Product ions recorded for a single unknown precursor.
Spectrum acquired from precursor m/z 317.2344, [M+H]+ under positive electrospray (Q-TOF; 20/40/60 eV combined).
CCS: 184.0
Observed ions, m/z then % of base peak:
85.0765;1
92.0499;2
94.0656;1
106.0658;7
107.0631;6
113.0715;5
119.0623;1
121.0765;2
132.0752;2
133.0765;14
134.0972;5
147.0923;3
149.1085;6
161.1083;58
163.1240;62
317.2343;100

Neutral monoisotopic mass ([M+H]+): 317.2344 - 1.0073 = 316.2271 Da
10 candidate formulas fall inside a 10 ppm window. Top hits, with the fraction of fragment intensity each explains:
C18H28N4O +2.6 ppm, 95%
C16H33N2O2P -2.7 ppm, 9%
C17H33ClN2O -3.2 ppm, 8%
C8H26F2N10O +3.8 ppm, 41%
C11H25FN10 +7.4 ppm, 50%
Fragment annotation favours C18H28N4O, with a +2.6 ppm error and RDBE of 7.
Major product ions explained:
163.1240 C10H15N2+, loss of C8H14N2O
161.1083 C10H13N2+, loss of C8H16N2O
149.1085 C9H13N2+, loss of C9H16N2O
133.0765 C8H9N2+, loss of C10H20N2O
106.0658 C7H8N+, loss of C11H21N3O
Substructure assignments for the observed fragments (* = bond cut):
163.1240 *Cc1ccc(N2CCCC2)nc1
161.1083 *Cc1ccc(N2CCCC2)nc1
149.1085 *c1ccc(N2CCCC2)nc1
The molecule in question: 3-(2-methylpropyl)-4-{[6-(pyrrolidin-1-yl)pyridin-3-yl]methyl}piperazin-2-one (C18H28N4O), SMILES c1(N2CCCC2)ccc(CN2CCNC(=O)C2CC(C)C)cn1.
The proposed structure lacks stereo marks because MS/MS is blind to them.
